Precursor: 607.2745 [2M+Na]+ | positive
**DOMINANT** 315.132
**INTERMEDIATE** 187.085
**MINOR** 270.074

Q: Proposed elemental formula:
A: C15H20N2O4
Q: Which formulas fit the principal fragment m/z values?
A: 315.132 C15H20N2NaO4+, 187.085 C9H12N2NaO+
Q: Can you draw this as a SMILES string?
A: c1(C(=O)N(C)C)ccccc1NC(=O)CC(C)(C)C(=O)O
Q: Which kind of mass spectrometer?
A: Bruker timsTOF Pro 2
Q: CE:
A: 20/40/60 eV combined
Q: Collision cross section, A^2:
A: 230.7
